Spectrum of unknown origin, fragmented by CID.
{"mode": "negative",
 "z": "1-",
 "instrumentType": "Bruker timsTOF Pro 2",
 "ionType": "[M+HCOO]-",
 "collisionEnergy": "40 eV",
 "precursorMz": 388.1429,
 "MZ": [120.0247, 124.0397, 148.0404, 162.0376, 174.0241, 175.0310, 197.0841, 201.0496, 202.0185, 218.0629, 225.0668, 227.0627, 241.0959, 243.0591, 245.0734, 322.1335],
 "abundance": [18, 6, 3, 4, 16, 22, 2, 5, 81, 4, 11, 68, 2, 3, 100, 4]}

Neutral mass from [M+HCOO]-: 388.1429 - 44.9982 = 343.1447 Da.
formula_candidates=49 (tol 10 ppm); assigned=C17H18FN5O2; error=+0.7 ppm; rdbe=11
Formulas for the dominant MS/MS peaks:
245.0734 C13H10FN2O2-, loss of C5H9N3O2
227.0627 C13H8FN2O-, loss of C5H11N3O3
225.0668 C13H9N2O2-, loss of C5H10FN3O2
218.0629 C12H9FNO2-, loss of C6H10N4O2
175.0310 C9H4FN2O-, loss of C9H15N3O3
162.0376 C9H5FNO-, loss of C9H14N4O3
124.0397 C6H6NO2-, loss of C12H13FN4O2
120.0247 C7H3FN-, loss of C11H16N4O4
The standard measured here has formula C17H18FN5O2 and structure Cn1cnnc1CC1(O)CCCN(C(=O)c2ccc(F)c(C#N)c2)C1.
